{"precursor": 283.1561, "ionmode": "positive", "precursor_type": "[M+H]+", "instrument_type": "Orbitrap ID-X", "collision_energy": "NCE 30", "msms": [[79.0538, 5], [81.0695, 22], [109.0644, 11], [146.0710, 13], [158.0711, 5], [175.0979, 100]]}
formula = C16H18N4O
groups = amide; benzene ring
smiles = O=C(NCc1nncn1-c1ccccc1)C1CC12CCC2
